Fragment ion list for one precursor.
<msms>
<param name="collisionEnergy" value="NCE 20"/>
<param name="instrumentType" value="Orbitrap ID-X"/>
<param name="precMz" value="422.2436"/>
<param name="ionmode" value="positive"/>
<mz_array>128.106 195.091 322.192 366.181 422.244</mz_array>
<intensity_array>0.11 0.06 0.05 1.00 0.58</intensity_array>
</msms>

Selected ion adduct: [M+H]+. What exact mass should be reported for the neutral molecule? 421.2365. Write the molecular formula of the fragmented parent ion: C25H32N3O3+. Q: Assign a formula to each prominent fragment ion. 366.181 C21H24N3O3+, 322.192 C20H24N3O+, 195.091 C13H11N2+, 128.106 C7H14NO+. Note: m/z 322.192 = C20H24N3O+. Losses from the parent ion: C4H8 (butene) to 366.181, C5H8O2 (a Boc group, as isobutene + CO2) to 322.192. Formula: C25H31N3O3. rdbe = 12. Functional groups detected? alcohol, carbamate, benzene ring, piperidine, imidazole. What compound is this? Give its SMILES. CC(C)(C)OC(=O)N1CCC(C(CO)n2c(-c3ccccc3)nc3ccccc32)CC1.
